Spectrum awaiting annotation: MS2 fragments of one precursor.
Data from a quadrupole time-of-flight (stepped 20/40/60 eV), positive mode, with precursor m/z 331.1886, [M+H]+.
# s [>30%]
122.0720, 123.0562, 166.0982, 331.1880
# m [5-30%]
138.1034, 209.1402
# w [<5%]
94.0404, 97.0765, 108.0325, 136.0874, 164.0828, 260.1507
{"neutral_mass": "330.1804", "fragments": "166.0982 C8H12N3O+; 123.0562 C6H7N2O+; 122.0720 C6H8N3+", "formula": "C16H22N6O2", "groups": "amide, aniline nitrogen, morpholine, pyrazole, pyrimidine", "smiles": "CCc1cc(C(=O)N2CCOC(c3ccnc(N(C)C)n3)C2)[nH]n1", "name": "4-[4-(3-ethyl-1H-pyrazole-5-carbonyl)morpholin-2-yl]-N,N-dimethylpyrimidin-2-amine"}
